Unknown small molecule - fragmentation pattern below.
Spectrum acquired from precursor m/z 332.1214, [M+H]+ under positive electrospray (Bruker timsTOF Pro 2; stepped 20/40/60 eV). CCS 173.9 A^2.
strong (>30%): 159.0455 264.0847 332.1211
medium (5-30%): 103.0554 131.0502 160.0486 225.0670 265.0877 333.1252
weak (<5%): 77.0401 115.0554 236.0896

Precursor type [M+H]+; M(neutral) = 332.1214 - 1.0073 = 331.1141 Da.
Only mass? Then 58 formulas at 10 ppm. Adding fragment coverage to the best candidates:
C10H15F2N9S +0.6 ppm, 98%
C14H16F3N3O3 -0.8 ppm, 98%
C17H15F2N3O2 +2.7 ppm, 98%
C17H18FN3OS -4.0 ppm, 98%
While C17H15F2N3O2 and C10H15F2N9S explain an equal share of the peaks, the assignment goes to C17H15F2N3O2 (+2.7 ppm, RDBE 11).
Consistent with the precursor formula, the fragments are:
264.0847 C14H12F2NO2+, loss of C3H4N2
236.0896 C13H12F2NO+, loss of C4H4N2O
225.0670 C13H9N2O2+, loss of C4H7F2N
159.0455 C10H7O2+, loss of C7H9F2N3
Fragmentation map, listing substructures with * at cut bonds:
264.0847 *Cc1c(C(=O)N2CC(F)C(F)C2)oc2ccccc12
225.0670 *C(=O)c1oc2ccccc2c1Cn1cccn1
159.0455 *Cc1c(C(*)=O)oc2ccccc12
Our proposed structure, O=C(c1oc2ccccc2c1Cn1cccn1)N1CC(F)C(F)C1, matches the formula C17H15F2N3O2.
